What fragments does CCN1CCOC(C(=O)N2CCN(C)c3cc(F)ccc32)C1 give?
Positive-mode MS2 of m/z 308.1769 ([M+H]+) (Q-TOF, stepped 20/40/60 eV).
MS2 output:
mz: 84.081 86.097 114.092 151.067 163.124 165.083 166.091 204.060 308.178
Int.: 31.0 8.6 100.0 4.2 2.5 5.1 7.4 4.9 78.3
ion: [C5H10N+] [C5H12N+] [C6H12NO+] [C8H8FN2+] - [C9H10FN2+] [C9H11FN2+] - [C16H23FN3O2+]
Collision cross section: 175.0
